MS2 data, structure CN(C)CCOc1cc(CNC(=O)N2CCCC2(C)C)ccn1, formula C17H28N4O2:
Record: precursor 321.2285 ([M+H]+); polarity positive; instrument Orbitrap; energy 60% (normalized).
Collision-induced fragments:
abundant: 72.0804 [C4H10N+]
less abundant: 70.0648 [C4H8N+] 223.1552 [C11H19N4O+]
low abundance: 42.0337 [C2H4N+] 44.0493 [C2H6N+] 81.0695 [C6H9+]
